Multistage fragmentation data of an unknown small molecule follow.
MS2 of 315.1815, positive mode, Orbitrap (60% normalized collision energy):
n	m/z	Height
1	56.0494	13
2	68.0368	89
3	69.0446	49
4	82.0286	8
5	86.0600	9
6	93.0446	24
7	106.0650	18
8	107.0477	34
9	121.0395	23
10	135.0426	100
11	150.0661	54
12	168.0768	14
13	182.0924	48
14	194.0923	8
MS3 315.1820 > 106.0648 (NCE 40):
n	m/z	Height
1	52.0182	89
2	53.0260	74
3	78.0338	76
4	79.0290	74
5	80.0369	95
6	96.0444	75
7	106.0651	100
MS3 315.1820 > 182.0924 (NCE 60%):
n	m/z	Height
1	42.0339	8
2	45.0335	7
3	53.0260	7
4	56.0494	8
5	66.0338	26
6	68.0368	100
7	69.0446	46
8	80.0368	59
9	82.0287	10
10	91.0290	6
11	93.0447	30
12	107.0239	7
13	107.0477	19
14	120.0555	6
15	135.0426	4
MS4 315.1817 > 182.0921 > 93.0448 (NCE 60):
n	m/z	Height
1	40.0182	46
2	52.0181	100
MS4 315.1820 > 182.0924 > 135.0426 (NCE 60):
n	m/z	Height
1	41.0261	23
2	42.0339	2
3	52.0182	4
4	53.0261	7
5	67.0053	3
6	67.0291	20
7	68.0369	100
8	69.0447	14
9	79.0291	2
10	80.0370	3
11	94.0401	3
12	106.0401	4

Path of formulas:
C17H23N4O2+ -(C9H11N)-> C8H12N3O2+ -(C3H7NO2)-> C5H5N2+
C17H23N4O2+ -(C9H11N)-> C8H12N3O2+ -(C2H7O)-> C6H5N3O+
Adduct: [M+H]+
Formula: C17H22N4O2
Smiles: COCc1nc(OC)cc(N2CC(C)(C)C2c2cccnc2)n1
